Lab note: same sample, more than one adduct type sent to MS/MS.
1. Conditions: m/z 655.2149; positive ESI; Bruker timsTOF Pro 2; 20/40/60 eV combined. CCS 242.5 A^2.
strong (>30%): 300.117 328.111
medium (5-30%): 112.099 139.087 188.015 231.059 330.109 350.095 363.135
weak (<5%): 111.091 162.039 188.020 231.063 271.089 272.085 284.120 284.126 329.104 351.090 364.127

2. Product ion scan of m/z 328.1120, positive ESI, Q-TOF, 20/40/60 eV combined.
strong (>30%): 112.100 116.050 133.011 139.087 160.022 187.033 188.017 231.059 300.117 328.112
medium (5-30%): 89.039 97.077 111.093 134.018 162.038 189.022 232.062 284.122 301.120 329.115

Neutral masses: 327.1038 from 655.2149 as [2M+H]+, 327.1047 from 328.1120 as [M+H]+.
Provide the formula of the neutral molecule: C17H17N3O2S
Key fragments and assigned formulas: from the [2M+H]+ precursor, 328.111 C17H18N3O2S+; 300.117 C16H18N3OS+; 231.059 C12H11N2OS+; 139.087 C7H11N2O+; 112.099 C6H12N2+
Connectivity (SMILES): O=C(c1nc(-c2ccccc2)cs1)N1CCN(C2CC2)C(=O)C1
